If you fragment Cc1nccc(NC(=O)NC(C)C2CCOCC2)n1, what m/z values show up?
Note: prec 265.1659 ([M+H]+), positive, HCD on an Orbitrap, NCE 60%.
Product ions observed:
42.0337:83 69.0443:360 93.0443:101 110.0708:999 136.0501:22
